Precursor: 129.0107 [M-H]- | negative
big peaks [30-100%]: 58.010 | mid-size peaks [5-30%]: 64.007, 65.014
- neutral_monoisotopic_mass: 130.0179
- Which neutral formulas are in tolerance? C4H3FN2O2 (+0.9 ppm), C5H7O2P (-3.0 ppm), C6H7ClO (-4.4 ppm)
- Which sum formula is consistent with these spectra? C4H3FN2O2
- Parent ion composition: C4H2FN2O2-
- Top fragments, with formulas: 65.014 C3HN2-, 64.007 C3N2-
- Lost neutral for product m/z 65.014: CHFO2
- Elucidated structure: O=C(O)c1[nH]ncc1F
- Instrument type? Orbitrap ID-X
- Collision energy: NCE 60%
